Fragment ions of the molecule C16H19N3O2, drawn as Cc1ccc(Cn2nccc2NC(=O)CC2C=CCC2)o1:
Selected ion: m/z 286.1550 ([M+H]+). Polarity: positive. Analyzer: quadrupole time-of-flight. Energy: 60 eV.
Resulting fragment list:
over 30%: [95.0497 [C6H7O+]]
5 to 30%: [67.0549 [C5H7+]; 77.0393 [C6H5+]; 79.0553 [C6H7+]; 84.0567 [C3H6N3+]]
up to 5%: [91.0543 [C7H7+]; 110.0361 [C4H4N3O+]; 115.0558]
